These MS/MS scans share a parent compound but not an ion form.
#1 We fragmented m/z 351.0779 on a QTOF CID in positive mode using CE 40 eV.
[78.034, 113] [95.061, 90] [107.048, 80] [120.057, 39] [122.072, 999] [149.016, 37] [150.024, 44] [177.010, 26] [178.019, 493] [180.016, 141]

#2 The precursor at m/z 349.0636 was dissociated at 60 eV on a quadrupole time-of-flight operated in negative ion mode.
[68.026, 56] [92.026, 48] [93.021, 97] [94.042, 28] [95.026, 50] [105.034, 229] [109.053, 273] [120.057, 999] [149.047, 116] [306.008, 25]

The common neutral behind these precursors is 350.0706 from 351.0779 as [M+H]+, 350.0709 from 349.0636 as [M-H]-.
- What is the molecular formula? C16H16Cl2N4O
- Interpreted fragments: from the [M-H]- precursor, 149.047 C6H5N4O-, 120.057 C6H6N3-, 109.053 C4H5N4-, 105.034 C7H5O-, 93.021 C3HN4-
- Structure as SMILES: O=C(NC1(c2nnc[nH]2)CCC1)C1CC1c1ccc(Cl)c(Cl)c1
- Which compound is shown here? 2-(3,4-dichlorophenyl)-N-[1-(4H-1,2,4-triazol-3-yl)cyclobutyl]cyclopropane-1-carboxamide
